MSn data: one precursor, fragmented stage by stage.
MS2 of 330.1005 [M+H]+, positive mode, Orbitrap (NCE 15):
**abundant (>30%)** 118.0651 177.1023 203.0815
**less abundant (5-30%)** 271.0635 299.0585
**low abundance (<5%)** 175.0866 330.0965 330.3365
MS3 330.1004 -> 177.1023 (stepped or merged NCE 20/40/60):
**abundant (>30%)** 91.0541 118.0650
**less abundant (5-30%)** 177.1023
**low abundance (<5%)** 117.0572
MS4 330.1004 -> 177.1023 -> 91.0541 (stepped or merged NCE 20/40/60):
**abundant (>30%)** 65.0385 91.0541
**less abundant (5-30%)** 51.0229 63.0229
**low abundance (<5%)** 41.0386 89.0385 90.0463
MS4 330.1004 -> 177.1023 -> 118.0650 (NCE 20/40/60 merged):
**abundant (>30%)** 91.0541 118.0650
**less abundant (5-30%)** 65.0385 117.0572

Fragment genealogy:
C17H17ClN3O2+ -(C7H4ClNO)-> C10H13N2O+ -(C3H6N2O)-> C7H7+
C17H17ClN3O2+ -(C7H4ClNO)-> C10H13N2O+ -(C2H5NO)-> C8H8N+
Question: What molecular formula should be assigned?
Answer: C17H16ClN3O2
Question: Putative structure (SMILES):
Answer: CNC(=O)C1Cc2ccccc2N1C(=O)Nc1ccccc1Cl
